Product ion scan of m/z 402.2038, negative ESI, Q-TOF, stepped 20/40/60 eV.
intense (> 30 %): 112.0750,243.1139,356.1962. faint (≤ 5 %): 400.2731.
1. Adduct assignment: [M+HCOO]-
2. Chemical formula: C20H27N3O3
3. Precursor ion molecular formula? C21H28N3O5-
4. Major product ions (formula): 356.1962 C20H26N3O3-, 243.1139 C14H15N2O2-, 112.0750 C6H10NO-
5. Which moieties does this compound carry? amide, lactam, benzene ring
6. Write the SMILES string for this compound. O=C1CC(c2ccccc2)N(C(=O)CCNC(=O)C2CCCC2)CCN1
